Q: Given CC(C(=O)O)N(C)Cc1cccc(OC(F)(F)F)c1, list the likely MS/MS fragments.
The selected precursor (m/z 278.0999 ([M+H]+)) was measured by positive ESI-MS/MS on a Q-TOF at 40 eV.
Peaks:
high, 30-100%: m/z 175.037 [C8H6F3O+] / 109.045
mid, 5-30%: m/z 83.030
Ion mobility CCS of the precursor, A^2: 158.0
